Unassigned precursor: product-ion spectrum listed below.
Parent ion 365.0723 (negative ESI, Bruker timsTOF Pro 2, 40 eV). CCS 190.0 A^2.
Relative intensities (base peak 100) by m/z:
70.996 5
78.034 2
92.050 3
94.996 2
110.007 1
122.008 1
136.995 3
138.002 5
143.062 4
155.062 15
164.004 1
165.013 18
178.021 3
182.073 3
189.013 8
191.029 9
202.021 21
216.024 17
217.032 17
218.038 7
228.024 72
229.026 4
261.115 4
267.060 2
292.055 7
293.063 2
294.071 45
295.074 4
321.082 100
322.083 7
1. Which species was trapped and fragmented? [M-H]-
2. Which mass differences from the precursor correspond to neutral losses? CO2 (carbon dioxide) to 321.082
3. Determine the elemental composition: C18H14N4O3S
4. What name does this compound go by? 5-methyl-4-oxo-2-[(1-phenyl-1H-pyrazol-4-yl)methyl]-3H,4H-thieno[2,3-d]pyrimidine-6-carboxylic acid
5. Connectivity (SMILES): Cc1c(C(=O)O)sc2nc(Cc3cnn(-c4ccccc4)c3)[nH]c(=O)c12
